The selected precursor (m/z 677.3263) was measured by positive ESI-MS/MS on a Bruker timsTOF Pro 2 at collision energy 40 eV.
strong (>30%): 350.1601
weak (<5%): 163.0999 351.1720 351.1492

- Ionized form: [2M+Na]+
- Monoisotopic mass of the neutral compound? 327.1695
- Candidate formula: C17H21N5O2
- Inferred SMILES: Cc1ccn2cc(C(=O)N3CCC(N4CCNC4=O)CC3)nc2c1
